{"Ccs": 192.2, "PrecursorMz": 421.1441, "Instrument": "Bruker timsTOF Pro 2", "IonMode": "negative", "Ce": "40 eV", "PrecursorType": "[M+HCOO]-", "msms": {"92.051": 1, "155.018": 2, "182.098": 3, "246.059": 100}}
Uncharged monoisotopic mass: 376.1457
Formulas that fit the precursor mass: C19H24N2O4S (+0.6 ppm), C11H20F4N6O4 (-6.2 ppm), C15H17F5N6 (+6.4 ppm), C19H24F4OS (-6.7 ppm); 107 CHNOPSFCl formulas within 10 ppm
Elemental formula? C19H24N2O4S
Proposed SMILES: c1(C)ccc(S(=O)(=O)N(CCC(=O)NC(C)CO)c2ccccc2)cc1
